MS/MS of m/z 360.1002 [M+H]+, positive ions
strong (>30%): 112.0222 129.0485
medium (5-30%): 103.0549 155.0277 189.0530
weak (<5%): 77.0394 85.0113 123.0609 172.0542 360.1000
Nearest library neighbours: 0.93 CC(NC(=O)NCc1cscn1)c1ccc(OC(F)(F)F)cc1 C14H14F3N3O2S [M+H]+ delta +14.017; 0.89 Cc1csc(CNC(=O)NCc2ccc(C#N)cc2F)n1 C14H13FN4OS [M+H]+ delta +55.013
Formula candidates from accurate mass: C19H18ClNO4 (+1.4 ppm), C11H16F3N3O7 (-3.1 ppm), C15H16F3N3O2S (+3.9 ppm), C10H14F5N7S (-6.2 ppm), C12H14F5N3O4 (+6.9 ppm); 105 CHNOPSFCl formulas within 10 ppm
Molecular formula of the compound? C15H16F3N3O2S
Which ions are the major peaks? 189.0530 C9H8F3O+; 155.0277 C6H7N2OS+; 129.0485 C5H9N2S+
Single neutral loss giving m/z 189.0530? C6H9N3OS
Best-matching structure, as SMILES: Cc1cnc(CNC(=O)NC(C)c2ccc(OC(F)(F)F)cc2)s1
Instrument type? Bruker timsTOF Pro 2
Energy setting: stepped 20/40/60 eV
Collision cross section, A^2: 177.2
